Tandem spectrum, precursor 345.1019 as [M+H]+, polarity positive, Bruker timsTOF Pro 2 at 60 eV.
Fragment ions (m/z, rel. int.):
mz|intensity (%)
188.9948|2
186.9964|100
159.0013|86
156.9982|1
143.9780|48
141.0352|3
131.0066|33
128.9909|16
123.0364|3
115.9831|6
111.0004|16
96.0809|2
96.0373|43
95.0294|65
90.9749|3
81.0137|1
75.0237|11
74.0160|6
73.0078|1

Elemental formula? C15H18ClFN2O4. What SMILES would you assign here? C1N(C(=O)c2cc(OC)cc(Cl)c2F)CCCC1(O)CC(N)=O. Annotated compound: 2-[1-(3-chloro-2-fluoro-5-methoxybenzoyl)-3-hydroxypiperidin-3-yl]acetamide.
